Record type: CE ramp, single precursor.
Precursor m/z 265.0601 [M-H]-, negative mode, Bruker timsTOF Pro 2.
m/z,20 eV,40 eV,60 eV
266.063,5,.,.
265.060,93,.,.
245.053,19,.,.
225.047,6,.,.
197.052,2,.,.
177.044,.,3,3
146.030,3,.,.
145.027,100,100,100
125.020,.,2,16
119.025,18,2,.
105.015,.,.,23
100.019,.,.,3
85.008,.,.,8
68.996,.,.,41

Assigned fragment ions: 245.053 C13H7F2N2O-; 145.027 C7H4F3-; 125.020 C7H3F2-; 119.025 C6H3N2O-; 105.015 C7H2F-; 68.996 CF3-. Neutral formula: C13H9F3N2O. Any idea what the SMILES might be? O=C(Nc1cccnc1)c1ccccc1C(F)(F)F.
